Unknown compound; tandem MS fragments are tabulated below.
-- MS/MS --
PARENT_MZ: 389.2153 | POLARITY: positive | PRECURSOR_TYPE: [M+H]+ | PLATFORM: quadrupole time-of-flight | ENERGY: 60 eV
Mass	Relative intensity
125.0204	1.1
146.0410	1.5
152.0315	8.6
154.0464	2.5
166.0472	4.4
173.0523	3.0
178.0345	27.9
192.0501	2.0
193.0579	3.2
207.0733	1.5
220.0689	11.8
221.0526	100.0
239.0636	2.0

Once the [M+H]+ adduct is accounted for, M = 389.2153 - 1.0073 = 388.2080 Da.
Considering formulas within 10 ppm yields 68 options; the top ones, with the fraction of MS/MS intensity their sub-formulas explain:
C16H32N6OS2 +0.3 ppm, 95%
C21H26F2N4O +1.4 ppm, 99%
C14H34FN4O3PS +1.8 ppm, 94%
C15H28N6O6 +2.6 ppm, 98%
NOTE: C21H26F2N4O and C15H28N6O6 tie on coverage -> reporting C21H26F2N4O (+1.4 ppm, RDBE 10)
What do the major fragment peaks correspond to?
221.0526 C11H7F2N2O+, loss of C10H20N2
220.0689 C11H8F2N3+, loss of C10H19NO
193.0579 C10H7F2N2+, loss of C11H20N2O
178.0345 C9H4F2N2+, loss of C12H23N2O
The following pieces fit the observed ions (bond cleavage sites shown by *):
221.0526 *C(=O)c1cc(C)n(-c2ccc(F)cc2F)n1
193.0579 *c1cc(C)n(-c2ccc(F)cc2F)n1
178.0345 *c1cc(*)n(-c2ccc(F)cc2F)n1
Note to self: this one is Cc1cc(C(=O)N2CCCN(C3CCCC3)CC2)nn1-c1ccc(F)cc1F, C21H26F2N4O.
